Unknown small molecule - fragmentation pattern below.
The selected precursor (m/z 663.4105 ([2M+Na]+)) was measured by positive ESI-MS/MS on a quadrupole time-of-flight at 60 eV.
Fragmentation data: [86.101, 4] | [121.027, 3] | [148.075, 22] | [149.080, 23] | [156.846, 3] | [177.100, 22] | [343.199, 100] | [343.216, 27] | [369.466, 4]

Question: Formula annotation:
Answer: C18H28N2O3
Question: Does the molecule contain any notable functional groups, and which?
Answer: amide, alcohol
Question: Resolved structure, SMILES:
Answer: CC(C)(CNC(=O)c1cc2c([nH]1)CCCC2)C1(O)CCOCC1
